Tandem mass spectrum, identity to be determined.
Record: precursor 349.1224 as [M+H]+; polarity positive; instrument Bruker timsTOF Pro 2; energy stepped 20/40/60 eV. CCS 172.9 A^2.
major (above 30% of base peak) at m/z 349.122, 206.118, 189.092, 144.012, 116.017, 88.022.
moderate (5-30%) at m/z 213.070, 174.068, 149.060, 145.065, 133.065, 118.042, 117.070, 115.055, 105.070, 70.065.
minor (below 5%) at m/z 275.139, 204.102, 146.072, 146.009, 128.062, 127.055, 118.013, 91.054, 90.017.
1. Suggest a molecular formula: C17H20N2O4S
2. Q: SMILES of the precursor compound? O=C1CSCN1CC(=O)N1CCCC1c1cccc2c1OCCO2
